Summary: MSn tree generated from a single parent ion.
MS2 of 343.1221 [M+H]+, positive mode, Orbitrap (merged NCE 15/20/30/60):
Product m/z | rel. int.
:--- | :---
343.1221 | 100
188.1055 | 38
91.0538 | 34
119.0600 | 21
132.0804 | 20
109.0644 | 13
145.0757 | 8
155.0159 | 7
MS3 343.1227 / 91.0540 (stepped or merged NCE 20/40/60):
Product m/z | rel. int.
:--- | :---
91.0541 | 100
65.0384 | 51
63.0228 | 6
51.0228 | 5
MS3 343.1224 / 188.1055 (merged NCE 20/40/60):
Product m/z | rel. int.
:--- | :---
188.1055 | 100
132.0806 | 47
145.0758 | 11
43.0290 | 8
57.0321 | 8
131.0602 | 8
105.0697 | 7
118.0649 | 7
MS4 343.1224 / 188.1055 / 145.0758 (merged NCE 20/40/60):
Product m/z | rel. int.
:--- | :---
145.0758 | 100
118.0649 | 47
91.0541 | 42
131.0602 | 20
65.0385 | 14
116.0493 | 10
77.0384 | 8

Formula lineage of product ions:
C17H19N4O2S+, minus C10H12N4O2S gives C7H7+
C17H19N4O2S+, minus C7H7O2S gives C10H12N4+, minus CH3N2 gives C9H9N2+
Question: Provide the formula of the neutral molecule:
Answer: C17H18N4O2S
Question: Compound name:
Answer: 3-(3,4-DIMETHYLPHENYL)-1-(4-METHYLBENZENESULFONYL)-1H-1,2,4-TRIAZOL-5-AMINE
Question: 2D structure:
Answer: Cc1ccc(S(=O)(=O)n2nc(-c3ccc(C)c(C)c3)nc2N)cc1
